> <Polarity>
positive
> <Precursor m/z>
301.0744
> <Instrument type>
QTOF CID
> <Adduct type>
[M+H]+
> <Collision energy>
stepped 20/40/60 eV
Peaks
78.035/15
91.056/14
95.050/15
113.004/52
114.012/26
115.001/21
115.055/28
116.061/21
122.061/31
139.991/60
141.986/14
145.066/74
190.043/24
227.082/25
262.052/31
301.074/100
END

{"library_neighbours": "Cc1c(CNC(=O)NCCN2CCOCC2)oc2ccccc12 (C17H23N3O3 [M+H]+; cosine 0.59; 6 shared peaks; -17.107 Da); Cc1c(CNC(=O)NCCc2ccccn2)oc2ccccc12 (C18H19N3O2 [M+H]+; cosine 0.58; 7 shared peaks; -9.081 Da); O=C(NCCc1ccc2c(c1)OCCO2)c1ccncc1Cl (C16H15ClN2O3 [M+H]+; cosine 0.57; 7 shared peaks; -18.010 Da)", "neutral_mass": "300.0666", "candidate_formulas": "C16H13ClN2O2 (+1.9 ppm), C15H13N2O3P (+2.5 ppm), C14H12N4O2S (-3.2 ppm), C15H18Cl2O2 (-4.2 ppm), C17H8N4O2 (+8.0 ppm); 54 CHNOPSFCl formulas within 10 ppm", "formula": "C16H13ClN2O2", "smiles": "C#CCOc1cccc(CNC(=O)c2ccncc2Cl)c1"}
